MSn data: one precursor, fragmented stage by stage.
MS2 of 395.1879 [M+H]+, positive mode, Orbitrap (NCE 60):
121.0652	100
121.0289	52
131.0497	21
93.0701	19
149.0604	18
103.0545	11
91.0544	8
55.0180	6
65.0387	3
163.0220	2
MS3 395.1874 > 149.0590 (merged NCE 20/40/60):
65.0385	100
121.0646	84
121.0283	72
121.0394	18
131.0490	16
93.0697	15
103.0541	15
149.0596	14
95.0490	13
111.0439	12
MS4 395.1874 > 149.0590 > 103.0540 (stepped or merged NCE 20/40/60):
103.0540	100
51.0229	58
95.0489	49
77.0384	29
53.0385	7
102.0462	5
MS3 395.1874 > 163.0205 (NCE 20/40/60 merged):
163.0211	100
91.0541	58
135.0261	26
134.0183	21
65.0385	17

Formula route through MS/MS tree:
C22H24FN4O2+ -(C13H15FN4)-> C9H9O2+ -(CH2O2)-> C8H7+
FORMULA: C22H23FN4O2
SMILES: CCOc1ccccc1C(=O)N1CCN(c2nccn2-c2ccccc2F)CC1
